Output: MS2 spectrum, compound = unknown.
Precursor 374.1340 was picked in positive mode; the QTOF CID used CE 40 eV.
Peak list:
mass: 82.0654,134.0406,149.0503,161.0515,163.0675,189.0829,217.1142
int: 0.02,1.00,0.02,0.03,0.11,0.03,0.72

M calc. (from [M+H]+): 374.1340 - 1.0073 = 373.1267 Da
Entry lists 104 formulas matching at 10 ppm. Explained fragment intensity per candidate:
C10H23N5O8S 0.0 ppm, 100%
C17H14F3N7 +1.2 ppm, 100%
C19H20FN3O2S +1.9 ppm, 100%
C14H15F4N7O -1.9 ppm, 100%
C11H16FN9O5 +2.4 ppm, 100%
Tied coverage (C19H20FN3O2S / C17H14F3N7). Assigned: C19H20FN3O2S | +1.9 ppm | RDBE 11
Working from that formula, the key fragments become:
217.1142 C13H14FN2+, loss of C6H7NO2S
163.0675 C9H8FN2+, loss of C10H13NO2S
134.0406 C8H5FN+, loss of C11H16N2O2S
ID: N#Cc1ccc(F)c(CN2CCC(NS(=O)(=O)c3ccccc3)CC2)c1  FORMULA: C19H20FN3O2S
Isomers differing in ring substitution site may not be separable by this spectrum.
